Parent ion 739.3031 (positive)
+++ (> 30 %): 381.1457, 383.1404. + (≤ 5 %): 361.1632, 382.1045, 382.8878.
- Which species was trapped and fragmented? [2M+Na]+
- Which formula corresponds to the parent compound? C19H23ClN4O
- Instrument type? Bruker timsTOF Pro 2
- CE: 20 eV
- Collision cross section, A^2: 260.2
